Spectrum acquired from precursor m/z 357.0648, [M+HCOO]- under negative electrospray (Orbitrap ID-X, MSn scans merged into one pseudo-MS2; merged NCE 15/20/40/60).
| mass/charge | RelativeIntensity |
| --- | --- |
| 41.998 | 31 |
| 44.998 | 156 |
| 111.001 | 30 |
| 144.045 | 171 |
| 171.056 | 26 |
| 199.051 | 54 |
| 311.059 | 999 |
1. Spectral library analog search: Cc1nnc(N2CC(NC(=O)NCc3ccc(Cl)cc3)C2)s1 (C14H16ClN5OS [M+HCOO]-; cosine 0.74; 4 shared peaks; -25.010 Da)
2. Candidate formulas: C17H13ClN2O2 (+0.1 ppm), C16H13N2O3P (+0.7 ppm), C8H14F5N2O3P (+1.2 ppm), C12H13ClF4N2O (+4.3 ppm); 35 CHNOPSFCl formulas within 5 ppm
3. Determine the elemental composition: C17H13ClN2O2
4. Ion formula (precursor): C18H14ClN2O4-
5. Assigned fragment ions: 311.059 C17H12ClN2O2-; 199.051 C11H7N2O2-; 144.045 C9H6NO-; 41.998 CNO-
6. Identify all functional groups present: amide, benzene ring, pyridine, furan, aryl chloride
7. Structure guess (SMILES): c1(-c2ccco2)cncc(CNC(=O)c2cccc(Cl)c2)c1
